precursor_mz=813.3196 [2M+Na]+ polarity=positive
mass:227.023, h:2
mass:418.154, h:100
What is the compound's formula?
C22H22FN3O3
Annotated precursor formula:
C44H44F2N6NaO6+
What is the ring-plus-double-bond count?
13
Molecular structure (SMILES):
COc1cccc(C2CCN(C(=O)c3nn(-c4ccccc4F)cc3O)CC2)c1
What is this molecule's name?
1-(2-fluorophenyl)-3-[4-(3-methoxyphenyl)piperidine-1-carbonyl]-1H-pyrazol-4-ol
Instrument:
Bruker timsTOF Pro 2
Which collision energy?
60 eV
Collision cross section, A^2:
272.2
